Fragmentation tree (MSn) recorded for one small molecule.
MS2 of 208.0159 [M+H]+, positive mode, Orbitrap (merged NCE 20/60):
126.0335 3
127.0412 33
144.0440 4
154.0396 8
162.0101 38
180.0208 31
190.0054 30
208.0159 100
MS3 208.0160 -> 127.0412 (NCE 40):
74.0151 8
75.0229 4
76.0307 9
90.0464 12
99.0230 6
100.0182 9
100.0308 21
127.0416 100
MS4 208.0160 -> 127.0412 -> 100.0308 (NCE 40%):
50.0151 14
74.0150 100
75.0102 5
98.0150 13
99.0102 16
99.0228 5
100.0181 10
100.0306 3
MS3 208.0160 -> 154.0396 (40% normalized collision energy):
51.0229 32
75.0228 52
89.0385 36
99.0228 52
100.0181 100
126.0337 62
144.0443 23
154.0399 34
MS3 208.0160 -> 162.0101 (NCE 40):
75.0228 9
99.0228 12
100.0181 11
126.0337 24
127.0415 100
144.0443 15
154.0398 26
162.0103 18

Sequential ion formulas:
C10H7ClNO2+ -(CH2ClO2)-> C9H5N+ -(CHN)-> C8H4+
C10H7ClNO2+ -(CH2O2)-> C9H5ClN+
{"formula": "C10H6ClNO2", "smiles": "c1cnc2c(C(=O)O)cc(Cl)cc2c1"}
